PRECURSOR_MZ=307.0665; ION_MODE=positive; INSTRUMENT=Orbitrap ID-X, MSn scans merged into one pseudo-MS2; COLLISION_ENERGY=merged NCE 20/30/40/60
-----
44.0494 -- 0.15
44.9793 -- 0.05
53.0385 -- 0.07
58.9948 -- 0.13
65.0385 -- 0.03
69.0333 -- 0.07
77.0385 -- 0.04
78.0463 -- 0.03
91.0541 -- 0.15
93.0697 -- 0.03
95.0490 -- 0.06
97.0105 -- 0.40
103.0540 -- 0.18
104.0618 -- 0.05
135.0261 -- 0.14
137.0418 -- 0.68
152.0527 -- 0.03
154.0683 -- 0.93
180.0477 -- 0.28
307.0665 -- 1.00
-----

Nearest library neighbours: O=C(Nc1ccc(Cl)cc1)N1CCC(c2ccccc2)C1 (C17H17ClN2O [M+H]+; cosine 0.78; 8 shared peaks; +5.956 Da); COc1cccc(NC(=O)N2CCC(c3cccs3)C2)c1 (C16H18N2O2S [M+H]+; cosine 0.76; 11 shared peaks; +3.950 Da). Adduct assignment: [M+H]+. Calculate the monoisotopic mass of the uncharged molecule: 306.0594. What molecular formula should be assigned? C15H15ClN2OS. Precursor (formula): C15H16ClN2OS+. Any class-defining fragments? 77.0385 = phenyl. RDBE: 9. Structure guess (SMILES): O=C(Nc1cccc(Cl)c1)N1CCC(c2ccsc2)C1. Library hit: N-(3-chlorophenyl)-3-(thiophen-3-yl)pyrrolidine-1-carboxamide.
